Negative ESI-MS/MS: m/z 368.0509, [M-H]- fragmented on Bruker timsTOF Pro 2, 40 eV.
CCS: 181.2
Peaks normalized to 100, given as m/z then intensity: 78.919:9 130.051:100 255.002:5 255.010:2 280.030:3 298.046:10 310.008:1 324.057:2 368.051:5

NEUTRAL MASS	369.0576
PRECURSOR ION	C16H19BrNO4-
FRAGMENTS	298.046 C13H17BrNO2-, 130.051 C5H8NO3-, 78.919 Br-
DIAGNOSTIC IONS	78.919 = bromide
FORMULA	C16H20BrNO4
RDBE	7
GROUPS	carboxylic acid; amide; benzene ring; morpholine; aryl bromide
SMILES	C(c1cccc(Br)c1)C(CC)C(=O)N1CCOC(C(=O)O)C1
